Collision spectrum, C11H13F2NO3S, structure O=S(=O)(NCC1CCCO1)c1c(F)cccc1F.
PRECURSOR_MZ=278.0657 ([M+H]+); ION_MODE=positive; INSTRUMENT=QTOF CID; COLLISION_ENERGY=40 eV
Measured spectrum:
peak_list = [(67.055,6,"C5H7+"),(85.065,11,"C5H9O+"),(101.020,7),(113.020,57,"C6H3F2+"),(129.015,69),(141.026,28),(176.982,100,"C6H3F2O2S+")]
